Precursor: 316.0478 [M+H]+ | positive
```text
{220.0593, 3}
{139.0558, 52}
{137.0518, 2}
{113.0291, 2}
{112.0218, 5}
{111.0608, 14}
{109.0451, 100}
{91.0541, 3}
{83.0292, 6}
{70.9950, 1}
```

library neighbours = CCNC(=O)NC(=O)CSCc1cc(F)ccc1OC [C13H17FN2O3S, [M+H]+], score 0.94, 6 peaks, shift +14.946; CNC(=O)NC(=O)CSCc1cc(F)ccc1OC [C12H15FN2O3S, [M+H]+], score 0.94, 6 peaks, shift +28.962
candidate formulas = C13H12ClF2N3S (-1.0 ppm), C13H14FNO3S2 (+1.9 ppm), C8H16Cl2N5O2P (-4.3 ppm), C7H15Cl2N7OS (-9.7 ppm); 69 CHNOPSFCl formulas within 10 ppm
formula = C13H14FNO3S2
precursor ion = C13H15FNO3S2+
fragments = 139.0558 C8H8FO+, 112.0218 C5H6NS+, 111.0608 C7H8F+, 109.0451 C7H6F+, 83.0292 C5H4F+
diagnostic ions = 109.0451 = fluorobenzyl, 91.0541 = benzyl/tropylium
groups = sulfone; methoxy; benzene ring; thiazole; aryl fluoride
smiles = COc1ccc(F)cc1CS(=O)(=O)Cc1csc(C)n1
instrument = Bruker timsTOF Pro 2
collision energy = 40 eV
ccs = 163.2
